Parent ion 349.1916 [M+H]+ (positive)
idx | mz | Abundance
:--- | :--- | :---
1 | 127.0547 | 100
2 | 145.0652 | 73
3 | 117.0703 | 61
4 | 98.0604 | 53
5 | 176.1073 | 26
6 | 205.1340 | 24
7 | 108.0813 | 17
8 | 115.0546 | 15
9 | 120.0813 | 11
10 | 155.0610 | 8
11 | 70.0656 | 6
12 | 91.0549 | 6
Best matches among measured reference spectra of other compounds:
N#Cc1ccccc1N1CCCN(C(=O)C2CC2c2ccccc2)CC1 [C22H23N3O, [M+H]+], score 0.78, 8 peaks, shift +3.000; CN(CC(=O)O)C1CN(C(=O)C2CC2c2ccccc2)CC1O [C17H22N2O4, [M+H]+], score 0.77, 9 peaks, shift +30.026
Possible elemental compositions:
C15H29F4O2P (+0.6 ppm), C22H24N2O2 (+1.6 ppm), C20H29O3P (-3.2 ppm), C21H29ClO2 (-3.7 ppm), C15H29FN4S2 (+7.3 ppm); 42 CHNOPSFCl formulas within 10 ppm
Predicted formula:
C22H24N2O2
Q: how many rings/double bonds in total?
12
Inferred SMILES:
O=C(C1CC1c1ccccc1)N1CCC(C(=O)N(C)c2ccccc2)C1
Title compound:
N-methyl-N-phenyl-1-(2-phenylcyclopropanecarbonyl)pyrrolidine-3-carboxamide
Instrument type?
Bruker timsTOF Pro 2
Which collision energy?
40 eV
CCS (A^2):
189.1
